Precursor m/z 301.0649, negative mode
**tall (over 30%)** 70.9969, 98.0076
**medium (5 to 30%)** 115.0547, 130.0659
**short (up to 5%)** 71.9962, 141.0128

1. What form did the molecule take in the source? [M-H]-
2. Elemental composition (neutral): C15H14N2O3S
3. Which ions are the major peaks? 130.0659 C9H8N-; 115.0547 C9H7-; 98.0076 C4H4NS-
4. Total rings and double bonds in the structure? 10
5. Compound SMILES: Cc1ncsc1C(=O)NC1CC(C(=O)O)c2ccccc21
6. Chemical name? 3-(4-methyl-1,3-thiazole-5-amido)-2,3-dihydro-1H-indene-1-carboxylic acid
7. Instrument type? Bruker timsTOF Pro 2
8. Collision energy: 40 eV
9. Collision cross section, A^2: 168.9
